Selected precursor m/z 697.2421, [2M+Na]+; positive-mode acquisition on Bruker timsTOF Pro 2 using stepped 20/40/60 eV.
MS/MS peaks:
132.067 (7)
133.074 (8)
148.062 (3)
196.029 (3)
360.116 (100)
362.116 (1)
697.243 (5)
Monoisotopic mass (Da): 337.1260
Major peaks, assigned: 133.074 C6H10N2Na+
Can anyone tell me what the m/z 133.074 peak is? C6H10N2Na+
What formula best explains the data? C16H20FN3O2S
What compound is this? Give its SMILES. c1(C)c(F)ccc2c1N(S(=O)(=O)c1cn(CC)c(C)n1)CCC2
